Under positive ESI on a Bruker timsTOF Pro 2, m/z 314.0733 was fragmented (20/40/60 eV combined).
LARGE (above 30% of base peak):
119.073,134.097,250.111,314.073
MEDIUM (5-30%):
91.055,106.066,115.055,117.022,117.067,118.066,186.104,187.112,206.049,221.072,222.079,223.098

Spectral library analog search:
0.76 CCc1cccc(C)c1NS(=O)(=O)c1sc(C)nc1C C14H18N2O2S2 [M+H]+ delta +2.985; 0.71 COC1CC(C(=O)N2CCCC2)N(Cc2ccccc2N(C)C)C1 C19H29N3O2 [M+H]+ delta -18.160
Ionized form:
[M+H]+
Which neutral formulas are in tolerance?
C13H16ClN3O2S (+2.7 ppm), C8H16FN5O3S2 (-5.9 ppm), C7H16F4N3O2PS (+7.4 ppm); 65 CHNOPSFCl formulas within 10 ppm
Which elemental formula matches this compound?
C13H16ClN3O2S
For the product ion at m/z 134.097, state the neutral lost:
C4H5ClN2O2S
Resolved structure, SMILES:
CCc1cccc(C)c1NS(=O)(=O)c1c(Cl)cnn1C
